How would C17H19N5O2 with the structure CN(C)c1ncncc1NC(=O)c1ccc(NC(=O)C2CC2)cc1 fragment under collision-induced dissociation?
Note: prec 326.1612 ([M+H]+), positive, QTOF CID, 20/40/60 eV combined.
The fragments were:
92.050:14[C6H6N+] 109.064:3 120.045:91[C7H6NO+] 121.039:10 123.067:3[C5H7N4+] 139.098:6[C6H11N4+] 165.078:4[C7H9N4O+] 188.071:36[C11H10NO2+] 326.162:100[C17H20N5O2+]
CCS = 188.9
